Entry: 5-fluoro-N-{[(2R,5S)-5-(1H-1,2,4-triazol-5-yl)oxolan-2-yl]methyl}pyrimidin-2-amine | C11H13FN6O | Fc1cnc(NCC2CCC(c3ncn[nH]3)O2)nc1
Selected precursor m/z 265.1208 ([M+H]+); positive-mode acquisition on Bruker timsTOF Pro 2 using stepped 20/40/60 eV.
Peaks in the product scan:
strong (>30%): 134.0716 [C7H8N3+] 152.0709 [C6H8N4O+] 265.1214 [C11H14FN6O+]
medium (5-30%): 96.0563 97.0201 [C4H2FN2+] 98.0343 [C3H4N3O+] 108.0561 [C5H6N3+] 114.0468 [C4H5FN3+] 122.0718 [C6H8N3+] 124.0875 [C6H10N3+] 126.0465 [C5H5FN3+] 178.0779 [C9H9FN3+] 196.0885 [C9H11FN3O+] 247.1107 [C11H12FN6+]
weak (<5%): 77.0141 80.0501 81.0453 [C4H5N2+] 82.0407 92.0501 156.0572 [C6H7FN3O+]
